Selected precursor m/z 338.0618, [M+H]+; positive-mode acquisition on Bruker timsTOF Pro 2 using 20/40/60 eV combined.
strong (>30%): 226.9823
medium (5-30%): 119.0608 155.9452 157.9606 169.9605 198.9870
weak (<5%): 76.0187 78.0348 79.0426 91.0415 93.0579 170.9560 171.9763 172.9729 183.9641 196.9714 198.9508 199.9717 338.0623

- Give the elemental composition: C13H16BrN5O
- Which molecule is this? 5-bromo-2-(dimethylamino)-N-methyl-N-(1-methyl-1H-pyrazol-4-yl)pyridine-3-carboxamide
- Deduced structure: CN(C)c1ncc(Br)cc1C(=O)N(C)c1cnn(C)c1
